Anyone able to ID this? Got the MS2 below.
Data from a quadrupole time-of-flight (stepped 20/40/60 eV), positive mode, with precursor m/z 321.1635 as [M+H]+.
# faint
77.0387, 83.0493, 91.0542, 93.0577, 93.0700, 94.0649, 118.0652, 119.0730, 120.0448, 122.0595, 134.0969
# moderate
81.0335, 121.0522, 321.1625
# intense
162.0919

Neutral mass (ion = [M+H]+): 321.1635 - 1.0073 = 320.1562 Da.
formula_candidates=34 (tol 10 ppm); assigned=C17H24N2O2S; error=+1.2 ppm; rdbe=7
Fragment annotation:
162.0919 C10H12NO+, loss of C7H13NOS
121.0522 C7H7NO+, loss of C10H18NOS
120.0448 C7H6NO+, loss of C10H19NOS
91.0542 C7H7+, loss of C10H18N2O2S
81.0335 C5H5O+, loss of C12H20N2OS
Fragment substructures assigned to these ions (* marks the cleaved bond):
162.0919 *C(=O)c1cc(C)n(C2CC2)c1C
121.0522 *C(=O)c1cc(C)n(*)c1C
120.0448 *C(=O)c1cc(C)n(*)c1C
81.0335 *C1CCOCC1*
Pretty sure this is c1(C)cc(C(=O)N2CCSC3COCCC32)c(C)n1C1CC1 - formula checks out as C17H24N2O2S.
Alternative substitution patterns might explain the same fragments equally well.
